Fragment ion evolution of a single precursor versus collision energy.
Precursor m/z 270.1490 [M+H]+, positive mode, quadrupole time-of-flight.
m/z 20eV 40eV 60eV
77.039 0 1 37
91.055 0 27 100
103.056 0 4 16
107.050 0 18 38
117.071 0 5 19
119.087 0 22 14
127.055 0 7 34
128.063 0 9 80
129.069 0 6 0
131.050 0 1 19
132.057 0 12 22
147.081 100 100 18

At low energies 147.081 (C10H11O+) dominates the spectrum; 91.055 (C7H7+) does so at high energies.
Determine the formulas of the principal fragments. 147.081 C10H11O+, 132.057 C9H8O+, 131.050 C9H7O+, 128.063 C10H8+, 127.055 C10H7+, 119.087 C9H11+, 117.071 C9H9+, 107.050 C7H7O+
Which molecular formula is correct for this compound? C17H19NO2
Top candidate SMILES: C(CNc1cccc(CO)c1)c1ccc2c(c1)CCO2
